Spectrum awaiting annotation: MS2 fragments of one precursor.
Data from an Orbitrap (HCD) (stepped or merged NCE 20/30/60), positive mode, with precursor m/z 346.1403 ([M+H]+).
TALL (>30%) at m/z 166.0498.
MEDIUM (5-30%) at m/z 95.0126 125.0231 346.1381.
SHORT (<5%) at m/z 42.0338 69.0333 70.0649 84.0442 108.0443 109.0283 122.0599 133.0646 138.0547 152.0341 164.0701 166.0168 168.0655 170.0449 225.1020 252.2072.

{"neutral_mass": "345.1325", "precursor_ion": "C17H20N3O5+", "fragments": "166.0498 C8H8NO3+, 95.0126 C5H3O2+", "formula": "C17H19N3O5", "rdbe": "10", "groups": "amide, methoxy, pyridine, piperazine, furan", "smiles": "COc1cc(=O)n(C)cc1C(=O)N1CCN(C(=O)c2ccco2)CC1", "name": "5-(4-(furan-2-carbonyl)piperazine-1-carbonyl)-4-methoxy-1-methylpyridin-2(1H)-one"}
